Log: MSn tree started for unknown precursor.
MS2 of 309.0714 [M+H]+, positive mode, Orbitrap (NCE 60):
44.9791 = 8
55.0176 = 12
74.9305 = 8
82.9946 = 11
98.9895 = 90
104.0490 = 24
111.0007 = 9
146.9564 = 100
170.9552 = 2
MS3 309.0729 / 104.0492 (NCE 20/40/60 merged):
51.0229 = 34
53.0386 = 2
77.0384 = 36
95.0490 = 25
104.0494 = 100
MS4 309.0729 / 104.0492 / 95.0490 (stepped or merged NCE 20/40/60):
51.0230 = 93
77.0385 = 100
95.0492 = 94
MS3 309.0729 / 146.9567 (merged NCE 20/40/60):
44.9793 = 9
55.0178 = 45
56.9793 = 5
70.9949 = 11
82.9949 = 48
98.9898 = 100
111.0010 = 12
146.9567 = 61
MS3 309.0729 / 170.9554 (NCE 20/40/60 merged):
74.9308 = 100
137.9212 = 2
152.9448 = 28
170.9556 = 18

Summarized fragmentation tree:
C14H17N2O2S2+, minus C7H11NO2S2 gives C7H6N+
C14H17N2O2S2+, minus C10H14N2 gives C4H3O2S2+
1. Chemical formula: C14H16N2O2S2
2. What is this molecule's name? N-[phenyl(propylamino)methylene]-2-thiophenesulfonamide
3. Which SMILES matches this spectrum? CCCN=C(NS(=O)(=O)c1cccs1)c1ccccc1
